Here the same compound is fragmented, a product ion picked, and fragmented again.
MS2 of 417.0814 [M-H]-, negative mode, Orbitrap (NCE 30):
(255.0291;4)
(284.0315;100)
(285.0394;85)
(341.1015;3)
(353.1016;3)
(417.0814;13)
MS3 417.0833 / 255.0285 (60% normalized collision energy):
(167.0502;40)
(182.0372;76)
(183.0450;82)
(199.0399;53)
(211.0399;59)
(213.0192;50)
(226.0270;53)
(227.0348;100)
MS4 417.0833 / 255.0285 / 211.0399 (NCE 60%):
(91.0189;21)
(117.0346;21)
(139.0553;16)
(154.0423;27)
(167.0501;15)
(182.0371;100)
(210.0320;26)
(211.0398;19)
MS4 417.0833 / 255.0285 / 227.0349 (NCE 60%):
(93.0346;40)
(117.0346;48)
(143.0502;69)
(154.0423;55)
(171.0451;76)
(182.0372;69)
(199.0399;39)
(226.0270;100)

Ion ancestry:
C20H17O10-, minus C6H10O5 gives C14H7O5-, minus CO2 gives C13H7O3-
C20H17O10-, minus C6H10O5 gives C14H7O5-, minus CO gives C13H7O4-
Q: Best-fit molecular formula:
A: C20H18O10
Q: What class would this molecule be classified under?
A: Flavonoid glycosides
Q: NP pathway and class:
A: Shikimates and Phenylpropanoids / Flavonoids / Flavonols
Q: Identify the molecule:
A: Juglanin
Q: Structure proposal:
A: c1(O)ccc(-c2oc3cc(O)cc(O)c3c(=O)c2OC2OC(CO)C(O)C2O)cc1
